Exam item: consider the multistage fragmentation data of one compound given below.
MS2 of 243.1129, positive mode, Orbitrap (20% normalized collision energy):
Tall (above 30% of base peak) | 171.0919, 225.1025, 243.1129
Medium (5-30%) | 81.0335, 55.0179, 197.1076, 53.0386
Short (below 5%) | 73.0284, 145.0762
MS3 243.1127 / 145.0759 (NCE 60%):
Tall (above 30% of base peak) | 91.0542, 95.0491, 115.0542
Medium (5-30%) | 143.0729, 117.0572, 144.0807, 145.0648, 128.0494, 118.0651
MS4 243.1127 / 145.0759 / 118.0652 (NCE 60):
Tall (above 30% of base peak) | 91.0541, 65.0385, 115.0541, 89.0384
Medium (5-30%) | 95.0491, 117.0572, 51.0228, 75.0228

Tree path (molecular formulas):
C14H15N2O2+, minus C5H6O2 gives C9H9N2+, minus CHN gives C8H8N+
Question: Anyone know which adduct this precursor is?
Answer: [M+H]+
Question: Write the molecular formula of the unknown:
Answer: C14H14N2O2
Question: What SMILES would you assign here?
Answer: c1(-c2cnn(C3CCC3C(=O)O)c2)ccccc1
Question: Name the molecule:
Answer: 2-(4-phenyl-1H-pyrazol-1-yl)cyclobutane-1-carboxylic acid
